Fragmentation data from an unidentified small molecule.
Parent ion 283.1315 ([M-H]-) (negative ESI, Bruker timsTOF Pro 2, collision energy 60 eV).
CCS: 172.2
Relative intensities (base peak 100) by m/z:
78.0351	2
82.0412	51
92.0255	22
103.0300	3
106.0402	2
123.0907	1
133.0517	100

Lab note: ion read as [M-H]-, so M = 283.1315 + 1.0073 = 284.1388 Da.
Considering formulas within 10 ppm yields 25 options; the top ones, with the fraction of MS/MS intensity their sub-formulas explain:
C14H16N6O +0.8 ppm, 99%
C11H17FN6O2 -3.3 ppm, 100%
C12H21N4O2P -5.1 ppm, 100%
The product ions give C14H16N6O and C11H17FN6O2 the same support; formula: C14H16N6O (+0.8 ppm, RDBE 10).
Given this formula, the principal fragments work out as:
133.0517 C6H5N4-, loss of C8H10N2O
92.0255 C4H2N3-, loss of C10H13N3O
82.0412 C3H4N3-, loss of C11H11N3O
Here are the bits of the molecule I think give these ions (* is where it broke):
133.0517 *Nc1ccnc2ccnn12
The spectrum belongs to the C14H16N6O compound CC(C)(C)c1cc(C(=O)Nc2ccnc3ccnn23)[nH]n1.
